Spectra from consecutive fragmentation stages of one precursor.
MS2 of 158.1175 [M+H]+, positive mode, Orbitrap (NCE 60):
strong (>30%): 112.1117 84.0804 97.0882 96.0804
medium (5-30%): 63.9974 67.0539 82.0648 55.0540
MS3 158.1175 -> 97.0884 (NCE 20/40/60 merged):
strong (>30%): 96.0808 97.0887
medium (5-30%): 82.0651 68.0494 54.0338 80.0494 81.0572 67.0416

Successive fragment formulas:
C8H16NO2+ -(C2H5O2)-> C6H11N+
Formula: C8H15NO2
Smiles: CC1(C)CCCNC1C(=O)O
